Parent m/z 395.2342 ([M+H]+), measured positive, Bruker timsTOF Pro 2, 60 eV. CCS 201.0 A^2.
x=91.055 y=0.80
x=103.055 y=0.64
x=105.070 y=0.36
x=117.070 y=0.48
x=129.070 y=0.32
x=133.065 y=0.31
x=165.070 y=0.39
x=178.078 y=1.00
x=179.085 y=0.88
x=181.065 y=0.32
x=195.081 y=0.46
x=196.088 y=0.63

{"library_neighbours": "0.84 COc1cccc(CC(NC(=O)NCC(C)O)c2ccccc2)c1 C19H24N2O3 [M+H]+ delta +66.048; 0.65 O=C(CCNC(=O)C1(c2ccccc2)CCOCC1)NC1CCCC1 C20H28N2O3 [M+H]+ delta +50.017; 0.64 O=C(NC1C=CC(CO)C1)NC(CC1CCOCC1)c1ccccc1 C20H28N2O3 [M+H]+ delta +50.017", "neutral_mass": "394.2256", "formula": "C24H30N2O3", "fragments": "196.088 C14H12O+, 179.085 C14H11+, 178.078 C14H10+, 103.055 C8H7+, 91.055 C7H7+", "groups": "alcohol, methoxy, urea, benzene ring, piperidine", "name": "4-cyclopropyl-4-hydroxy-N-[1-(4-methoxyphenyl)-2-phenylethyl]piperidine-1-carboxamide", "smiles": "c1cc(OC)ccc1C(Cc1ccccc1)NC(=O)N1CCC(O)(C2CC2)CC1"}
